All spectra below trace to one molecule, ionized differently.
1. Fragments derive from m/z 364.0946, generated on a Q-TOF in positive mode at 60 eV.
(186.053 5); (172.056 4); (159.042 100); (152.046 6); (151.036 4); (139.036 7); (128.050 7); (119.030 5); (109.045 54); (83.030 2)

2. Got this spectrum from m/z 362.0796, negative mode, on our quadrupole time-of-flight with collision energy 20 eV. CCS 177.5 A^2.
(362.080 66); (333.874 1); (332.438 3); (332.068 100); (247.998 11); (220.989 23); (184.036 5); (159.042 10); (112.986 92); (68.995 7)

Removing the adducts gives 363.0873 from 364.0946 as [M+H]+; 363.0869 from 362.0796 as [M-H]-.
What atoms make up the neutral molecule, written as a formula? C14H16F3N3O3S
Identify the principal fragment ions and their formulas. from the [M-H]- precursor, 332.068 C13H13F3N3O2S-; 220.989 C8H4F3O2S-; 159.042 C8H6F3-; 68.995 CF3-
Output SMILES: S(=O)(=O)(Cc1ccccc1C(F)(F)F)c1nnc(CO)n1CCC
